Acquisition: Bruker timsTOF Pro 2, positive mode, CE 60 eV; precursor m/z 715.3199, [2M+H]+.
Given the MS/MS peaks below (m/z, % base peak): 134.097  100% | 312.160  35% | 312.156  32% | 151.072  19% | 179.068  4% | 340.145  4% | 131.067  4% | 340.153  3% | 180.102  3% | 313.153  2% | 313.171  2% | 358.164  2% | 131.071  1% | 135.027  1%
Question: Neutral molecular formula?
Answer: C18H22F3NO3
Question: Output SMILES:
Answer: CC(CNC(=O)C1CCCC(C(F)(F)F)C1)(C(=O)O)c1ccccc1
